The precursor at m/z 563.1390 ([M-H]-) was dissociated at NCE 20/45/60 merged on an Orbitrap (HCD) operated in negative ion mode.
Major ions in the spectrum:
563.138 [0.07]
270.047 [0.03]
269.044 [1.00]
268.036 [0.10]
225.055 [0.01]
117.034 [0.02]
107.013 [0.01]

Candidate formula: C26H28O14. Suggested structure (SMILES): O=c1cc(-c2ccc(O)cc2)oc2cc(OC3OC(CO)C(O)C(O)C3OC3OCC(O)(CO)C3O)cc(O)c12. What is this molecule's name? apiin. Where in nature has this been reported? Petroselinum crispum, Linum salsoloides, Limonium axillare, Lens culinaris, among others.
